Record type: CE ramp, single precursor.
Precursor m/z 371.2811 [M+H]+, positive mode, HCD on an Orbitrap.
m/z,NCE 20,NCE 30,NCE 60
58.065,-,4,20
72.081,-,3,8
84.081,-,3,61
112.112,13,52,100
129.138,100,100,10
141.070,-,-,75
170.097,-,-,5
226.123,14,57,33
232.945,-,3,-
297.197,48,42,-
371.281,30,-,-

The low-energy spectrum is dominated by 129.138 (C7H17N2+), the high-energy spectrum by 112.112 (C7H14N+).
fragments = 297.197 C19H25N2O+; 226.123 C15H16NO+; 141.070 C11H9+; 129.138 C7H17N2+; 112.112 C7H14N+; 84.081 C5H10N+; 58.065 C3H8N+
formula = C22H34N4O
name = Naspm
smiles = C(CCN)NCCCCNCCCNC(=O)Cc1cccc2ccccc12
